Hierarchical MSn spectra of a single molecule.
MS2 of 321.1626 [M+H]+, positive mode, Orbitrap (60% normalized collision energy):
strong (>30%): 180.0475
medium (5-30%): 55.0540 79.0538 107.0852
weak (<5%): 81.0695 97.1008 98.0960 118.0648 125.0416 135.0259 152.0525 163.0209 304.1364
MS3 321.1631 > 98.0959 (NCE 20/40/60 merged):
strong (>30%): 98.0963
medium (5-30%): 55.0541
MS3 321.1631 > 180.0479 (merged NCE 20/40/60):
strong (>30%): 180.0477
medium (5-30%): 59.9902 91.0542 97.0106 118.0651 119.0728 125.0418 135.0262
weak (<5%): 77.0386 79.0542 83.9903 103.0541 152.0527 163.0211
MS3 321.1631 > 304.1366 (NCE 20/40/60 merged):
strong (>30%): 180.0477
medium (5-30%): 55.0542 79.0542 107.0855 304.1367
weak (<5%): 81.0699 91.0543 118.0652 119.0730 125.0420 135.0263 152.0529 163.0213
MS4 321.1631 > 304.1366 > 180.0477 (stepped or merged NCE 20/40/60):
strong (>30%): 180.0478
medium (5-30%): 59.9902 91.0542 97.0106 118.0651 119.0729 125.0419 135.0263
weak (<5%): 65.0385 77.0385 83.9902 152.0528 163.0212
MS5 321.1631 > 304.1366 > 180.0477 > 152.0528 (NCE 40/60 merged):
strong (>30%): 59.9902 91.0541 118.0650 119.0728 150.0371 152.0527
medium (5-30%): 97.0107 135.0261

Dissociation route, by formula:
C17H25N2O2S+ -(C11H13NO2S)-> C6H12N+
C17H25N2O2S+ -(C8H15NO)-> C9H10NOS+
C17H25N2O2S+ -(H3N)-> C17H22NO2S+ -(C8H12O)-> C9H10NOS+ -(CO)-> C8H10NS+
Formula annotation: C17H24N2O2S
Give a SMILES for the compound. NC(=O)c1c(NC(=O)CCC2CCCC2)sc2c1CCCC2
